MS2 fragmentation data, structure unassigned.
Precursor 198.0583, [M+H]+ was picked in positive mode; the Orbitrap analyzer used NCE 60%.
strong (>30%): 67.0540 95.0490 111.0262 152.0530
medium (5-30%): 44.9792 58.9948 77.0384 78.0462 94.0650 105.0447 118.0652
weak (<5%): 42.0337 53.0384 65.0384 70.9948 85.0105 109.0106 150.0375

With [M+H]+ as the ion type, we get M = 198.0583 - 1.0073 = 197.0510.
5 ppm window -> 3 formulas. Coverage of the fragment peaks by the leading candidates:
C9H11NO2S -0.1 ppm, 98%
C7H5F2N5 -1.4 ppm, 10%
C4H12ClN5S +4.2 ppm, 10%
Only C9H11NO2S explains m/z 111.0262, assigning it to C6H7S+; C7H5F2N5 does not.
Most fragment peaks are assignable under C9H11NO2S, so it is kept (-0.1 ppm, RDBE 5).
Main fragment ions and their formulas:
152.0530 C8H10NS+, loss of formic acid (or H2O + CO) (CH2O2)
150.0375 C8H8NS+, loss of CH4O2
111.0262 C6H7S+, loss of C3H5NO2
109.0106 C6H5S+, loss of C3H7NO2
67.0540 C5H7+, loss of C4H5NO2S
53.0384 C4H5+, loss of C5H7NO2S
Bond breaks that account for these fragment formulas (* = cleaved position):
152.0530 *C1CCCc2sc(C)nc21
150.0375 *C1CCCc2sc(C)nc21
So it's Cc1nc2c(s1)CCCC2C(=O)O, which fits C9H11NO2S.
